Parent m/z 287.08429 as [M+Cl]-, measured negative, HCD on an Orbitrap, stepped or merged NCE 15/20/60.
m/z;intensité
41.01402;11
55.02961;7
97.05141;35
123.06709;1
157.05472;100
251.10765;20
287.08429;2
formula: C10H16N6S
class: Imidazoles
smiles: CN=C(NC#N)NCCSCc1nc[nH]c1C
name: cimetidine
